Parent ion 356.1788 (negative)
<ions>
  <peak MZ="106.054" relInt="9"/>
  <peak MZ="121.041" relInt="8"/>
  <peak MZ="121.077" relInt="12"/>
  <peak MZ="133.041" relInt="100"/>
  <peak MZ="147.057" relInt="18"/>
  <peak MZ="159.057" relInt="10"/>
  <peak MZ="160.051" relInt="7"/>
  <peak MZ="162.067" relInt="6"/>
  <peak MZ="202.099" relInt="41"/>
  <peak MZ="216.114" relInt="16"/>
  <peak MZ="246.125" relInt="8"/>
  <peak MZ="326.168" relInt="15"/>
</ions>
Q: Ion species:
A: [M-H]-
Q: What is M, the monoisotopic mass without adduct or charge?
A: 357.1853
Q: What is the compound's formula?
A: C20H24FN3O2
Q: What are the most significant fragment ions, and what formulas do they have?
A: 202.099 C11H12N3O-, 147.057 C8H7N2O-, 133.041 C7H5N2O-
Q: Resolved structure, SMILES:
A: O=C(c1c[nH]nc1C1CCOCC1)N1CCC(Cc2ccc(F)cc2)C1
Q: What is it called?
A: 4-{3-[(4-fluorophenyl)methyl]pyrrolidine-1-carbonyl}-3-(oxan-4-yl)-1H-pyrazole
Q: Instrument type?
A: Bruker timsTOF Pro 2
Q: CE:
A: 60 eV
Q: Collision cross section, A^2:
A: 188.7
